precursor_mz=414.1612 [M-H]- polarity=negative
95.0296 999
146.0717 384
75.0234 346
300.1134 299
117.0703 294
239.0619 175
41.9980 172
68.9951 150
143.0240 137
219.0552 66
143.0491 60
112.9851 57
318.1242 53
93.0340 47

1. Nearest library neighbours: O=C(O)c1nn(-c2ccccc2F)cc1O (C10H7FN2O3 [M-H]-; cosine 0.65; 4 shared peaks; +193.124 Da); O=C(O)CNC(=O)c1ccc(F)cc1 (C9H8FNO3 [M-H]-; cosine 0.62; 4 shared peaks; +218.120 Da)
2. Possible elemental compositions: C16H28ClF2N3O5 (-0.2 ppm), C18H32Cl2FNO4 (-1.8 ppm), C25H22FN3O2 (-2.7 ppm), C19H30ClN3O3S (-2.8 ppm), C21H18FN9 (+3.7 ppm); 63 CHNOPSFCl formulas within 5 ppm
3. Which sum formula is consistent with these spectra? C25H22FN3O2
4. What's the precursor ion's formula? C25H21FN3O2-
5. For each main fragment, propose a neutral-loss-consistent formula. 146.0717 C8H8N3-; 95.0296 C6H4F-; 75.0234 C6H3-
6. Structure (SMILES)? CC(=NNC(=O)C1CC1c1ccccc1)c1cccc(NC(=O)c2ccccc2F)c1
7. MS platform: Orbitrap ID-X
8. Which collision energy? 60% (normalized)
